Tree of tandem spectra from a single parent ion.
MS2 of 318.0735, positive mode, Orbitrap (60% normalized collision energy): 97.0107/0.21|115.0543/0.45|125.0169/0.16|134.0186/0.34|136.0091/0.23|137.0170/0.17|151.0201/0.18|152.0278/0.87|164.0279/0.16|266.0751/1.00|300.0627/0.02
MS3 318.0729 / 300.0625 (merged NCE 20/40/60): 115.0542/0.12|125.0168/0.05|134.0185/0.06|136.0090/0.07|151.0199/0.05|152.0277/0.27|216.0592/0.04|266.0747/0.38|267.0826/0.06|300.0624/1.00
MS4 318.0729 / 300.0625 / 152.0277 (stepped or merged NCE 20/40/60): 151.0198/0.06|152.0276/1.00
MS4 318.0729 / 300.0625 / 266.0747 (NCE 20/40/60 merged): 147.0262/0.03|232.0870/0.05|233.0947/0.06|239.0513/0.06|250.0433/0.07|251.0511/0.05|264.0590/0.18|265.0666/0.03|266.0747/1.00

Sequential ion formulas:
C15H16N3OS2+, minus H2O gives C15H14N3S2+, minus C9H8S gives C6H6N3S+
C15H16N3OS2+, minus H2O gives C15H14N3S2+, minus H2S gives C15H12N3S+
State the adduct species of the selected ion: [M+H]+
Identify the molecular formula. C15H15N3OS2
Name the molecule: 1-cyclopropyl-2-({[1,3]thiazolo[4,5-c]pyridin-2-yl}amino)-1-(thiophen-2-yl)ethan-1-ol
Resolved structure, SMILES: OC(CNc1nc2cnccc2s1)(c1cccs1)C1CC1
